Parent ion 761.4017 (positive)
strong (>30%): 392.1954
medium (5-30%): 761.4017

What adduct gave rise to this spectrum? [2M+Na]+. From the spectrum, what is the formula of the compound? C21H27N3O3. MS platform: Bruker timsTOF Pro 2. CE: 20 eV. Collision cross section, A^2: 271.6.
